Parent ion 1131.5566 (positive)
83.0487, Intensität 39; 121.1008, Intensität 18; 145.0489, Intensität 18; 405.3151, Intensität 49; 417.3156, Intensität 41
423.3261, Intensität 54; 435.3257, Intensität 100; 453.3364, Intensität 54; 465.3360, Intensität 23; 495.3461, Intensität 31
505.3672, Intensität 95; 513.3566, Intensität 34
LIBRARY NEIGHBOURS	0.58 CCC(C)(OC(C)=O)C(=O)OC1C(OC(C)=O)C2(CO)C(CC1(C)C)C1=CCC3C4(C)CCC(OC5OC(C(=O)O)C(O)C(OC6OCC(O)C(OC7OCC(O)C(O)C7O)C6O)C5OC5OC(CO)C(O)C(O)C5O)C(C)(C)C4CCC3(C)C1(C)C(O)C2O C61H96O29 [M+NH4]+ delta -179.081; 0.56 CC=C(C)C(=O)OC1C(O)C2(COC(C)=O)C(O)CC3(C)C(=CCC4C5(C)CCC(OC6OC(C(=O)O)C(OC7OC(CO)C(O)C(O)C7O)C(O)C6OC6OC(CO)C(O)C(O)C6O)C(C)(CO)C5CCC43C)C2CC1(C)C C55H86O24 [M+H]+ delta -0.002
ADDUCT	[M+H]+
FORMULA	C55H86O24
FRAGMENTS	513.3566 C32H49O5+, 495.3461 C32H47O4+, 83.0487 C5H7O+
NP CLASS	Terpenoids; Triterpenoids; Oleanane triterpenoids
GROUPS	carboxylic acid, ester, alcohol, glycoside
NAME	beta-Escin
SMILES	CC=C(C)C(=O)OC1C(OC(C)=O)C2(CO)C(O)CC3(C)C(=CCC4C5(C)CCC(OC6OC(C(=O)O)C(OC7OC(CO)C(O)C(O)C7O)C(O)C6OC6OC(CO)C(O)C(O)C6O)C(C)(CO)C5CCC43C)C2CC1(C)C
REPORTED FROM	Aesculus hippocastanum, Aesculus chinensis, among others
INSTRUMENT	Orbitrap ID-X
COLLISION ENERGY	NCE 20%
